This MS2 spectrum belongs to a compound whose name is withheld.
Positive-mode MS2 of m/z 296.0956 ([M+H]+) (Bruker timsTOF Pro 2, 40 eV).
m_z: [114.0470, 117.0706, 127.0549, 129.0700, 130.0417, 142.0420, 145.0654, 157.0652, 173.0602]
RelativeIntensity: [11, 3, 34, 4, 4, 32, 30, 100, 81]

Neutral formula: C14H17NO4S
What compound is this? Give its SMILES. COc1ccc(S(=O)(=O)NCC(C)O)c2ccccc12
